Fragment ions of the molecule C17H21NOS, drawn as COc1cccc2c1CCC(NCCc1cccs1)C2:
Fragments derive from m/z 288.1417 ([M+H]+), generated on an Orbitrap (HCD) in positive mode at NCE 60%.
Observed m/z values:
#MZ|Rel. Int.|annotation
43.0177|4|
55.0540|6|C4H7+
67.0539|5|C5H7+
91.0539|64|C7H7+
105.0696|19|C8H9+
107.0488|21|C7H7O+
111.0260|42|C6H7S+
116.0618|4|C9H8+
119.0489|23|C8H7O+
121.0645|28|C8H9O+
128.0618|6|C10H8+
129.0696|11|C10H9+
130.0775|7|C10H10+
131.0489|9|C9H7O+
131.0853|9|C10H11+
133.0646|6|C9H9O+
145.0645|4|C10H9O+
146.0724|58|C10H10O+
159.0804|5|C11H11O+
161.0960|100|C11H13O+
